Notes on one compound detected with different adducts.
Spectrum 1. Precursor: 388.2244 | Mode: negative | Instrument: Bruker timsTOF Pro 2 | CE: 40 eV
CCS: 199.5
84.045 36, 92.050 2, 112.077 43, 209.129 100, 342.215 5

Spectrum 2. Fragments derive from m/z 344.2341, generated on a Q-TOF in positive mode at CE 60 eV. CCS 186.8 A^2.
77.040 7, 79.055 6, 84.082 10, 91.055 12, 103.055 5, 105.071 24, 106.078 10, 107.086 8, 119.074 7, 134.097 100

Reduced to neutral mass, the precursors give 343.2262 from 388.2244 as [M+HCOO]-, 343.2268 from 344.2341 as [M+H]+.
Formula: C20H29N3O2
Fragments: from the [M+HCOO]- precursor, 342.215 C20H28N3O2-, 209.129 C11H17N2O2-, 112.077 C6H10NO-, 84.045 C4H6NO-
Smiles: Cc1cc(C)cc(NCCC(=O)NC2CCN(C(=O)C3CC3)CC2)c1
